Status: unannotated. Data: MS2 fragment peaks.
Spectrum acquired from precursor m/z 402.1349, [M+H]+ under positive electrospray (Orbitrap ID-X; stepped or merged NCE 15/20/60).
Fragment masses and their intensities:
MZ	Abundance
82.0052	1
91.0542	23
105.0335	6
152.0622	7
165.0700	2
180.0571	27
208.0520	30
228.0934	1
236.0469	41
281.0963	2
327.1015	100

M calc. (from [M+H]+): 402.1349 - 1.0073 = 401.1276 Da
Considering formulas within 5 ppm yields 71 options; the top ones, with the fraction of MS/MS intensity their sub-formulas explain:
C21H20FNO6 +0.4 ppm, 58%
C17H19N7O3S +1.5 ppm, 58%
C16H21ClFN5O4 +2.5 ppm, 99%
C15H21FN5O5P +3.0 ppm, 100%
C24H19NO5 +3.2 ppm, 100%
Coverage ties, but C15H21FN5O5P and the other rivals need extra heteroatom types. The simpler C24H19NO5 is right (+3.2 ppm; RDBE 16).
Fragment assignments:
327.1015 C22H15O3+, loss of glycine (C2H5NO2)
236.0469 C15H8O3+, loss of C9H12NO2
208.0520 C14H8O2+, loss of C10H12NO3
180.0571 C13H8O+, loss of C11H12NO4
91.0542 C7H7+, loss of C17H13NO5; benzyl/tropylium
Everything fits O=C(O)CNC(=O)c1c(-c2ccccc2)oc2ccc(OCc3ccccc3)cc12, a C24H19NO5 molecule.
